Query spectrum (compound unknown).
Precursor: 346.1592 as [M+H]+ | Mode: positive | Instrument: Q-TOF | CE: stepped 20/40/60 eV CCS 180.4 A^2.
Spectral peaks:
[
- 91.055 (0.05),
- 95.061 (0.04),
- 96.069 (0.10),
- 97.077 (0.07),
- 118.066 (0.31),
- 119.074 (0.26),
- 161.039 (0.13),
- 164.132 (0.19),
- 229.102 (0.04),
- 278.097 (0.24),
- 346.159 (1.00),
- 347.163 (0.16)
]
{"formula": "C18H23N3O2S", "smiles": "c12ccccc1N(S(=O)(=O)c1c(C)nn(CC3CCC3)c1C)CC2"}
